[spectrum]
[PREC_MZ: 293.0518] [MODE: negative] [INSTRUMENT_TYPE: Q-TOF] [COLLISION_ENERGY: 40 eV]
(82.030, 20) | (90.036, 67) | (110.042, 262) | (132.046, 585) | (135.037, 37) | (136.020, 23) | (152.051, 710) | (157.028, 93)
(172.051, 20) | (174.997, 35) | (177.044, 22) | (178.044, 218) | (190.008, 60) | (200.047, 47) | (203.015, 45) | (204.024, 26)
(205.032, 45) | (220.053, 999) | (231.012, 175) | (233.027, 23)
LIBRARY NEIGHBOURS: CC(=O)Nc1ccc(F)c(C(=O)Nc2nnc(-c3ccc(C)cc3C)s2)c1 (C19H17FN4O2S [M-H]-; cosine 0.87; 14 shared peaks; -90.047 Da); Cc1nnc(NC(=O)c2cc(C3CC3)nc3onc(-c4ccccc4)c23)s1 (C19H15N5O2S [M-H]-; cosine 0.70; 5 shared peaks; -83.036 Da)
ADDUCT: [M-H]-
NEUTRAL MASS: 294.0587
FORMULA: C12H11FN4O2S
SMILES: CC(=O)Nc1ccc(F)c(C(=O)Nc2nnc(C)s2)c1
